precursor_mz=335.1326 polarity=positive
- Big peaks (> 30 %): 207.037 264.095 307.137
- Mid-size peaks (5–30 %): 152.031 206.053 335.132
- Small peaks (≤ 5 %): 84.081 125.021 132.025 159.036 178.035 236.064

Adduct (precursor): [M+H]+
Monoisotopic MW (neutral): 334.1241
Molecular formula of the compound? C16H16F2N4O2
Ion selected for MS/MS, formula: C16H17F2N4O2+
Losses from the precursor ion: CO (carbon monoxide) to 307.137
Elucidated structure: CC1C(=O)NCCCN1C(=O)c1ccn(-c2cc(F)cc(F)c2)n1
Which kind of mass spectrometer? Bruker timsTOF Pro 2
Energy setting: 20/40/60 eV combined
CCS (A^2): 174.7
